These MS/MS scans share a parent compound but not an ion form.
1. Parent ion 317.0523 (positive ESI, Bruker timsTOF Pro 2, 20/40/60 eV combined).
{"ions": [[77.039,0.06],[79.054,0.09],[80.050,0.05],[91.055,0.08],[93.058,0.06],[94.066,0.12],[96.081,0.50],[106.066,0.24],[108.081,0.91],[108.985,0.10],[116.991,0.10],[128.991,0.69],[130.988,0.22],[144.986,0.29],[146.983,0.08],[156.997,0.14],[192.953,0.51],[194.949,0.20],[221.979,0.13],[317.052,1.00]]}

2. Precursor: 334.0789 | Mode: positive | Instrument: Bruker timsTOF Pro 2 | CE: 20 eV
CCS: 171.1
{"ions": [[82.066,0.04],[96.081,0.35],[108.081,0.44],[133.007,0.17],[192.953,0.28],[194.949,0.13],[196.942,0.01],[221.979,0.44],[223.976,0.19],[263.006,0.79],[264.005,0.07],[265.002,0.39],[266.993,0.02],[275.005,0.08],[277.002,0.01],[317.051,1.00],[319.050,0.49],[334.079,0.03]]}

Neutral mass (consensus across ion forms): 316.0450 from 317.0523 as [M+H]+; 316.0451 from 334.0789 as [M+NH4]+
formula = C13H14ClFN2O2S
fragments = from the [M+NH4]+ precursor, 317.051 C13H15ClFN2O2S+; 263.006 C9H9ClFN2O2S+; 221.979 C7H6ClFNO2S+; 108.081 C7H10N+; 96.081 C6H10N+
smiles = N#CCCN(CC1CC1)S(=O)(=O)c1ccc(F)cc1Cl
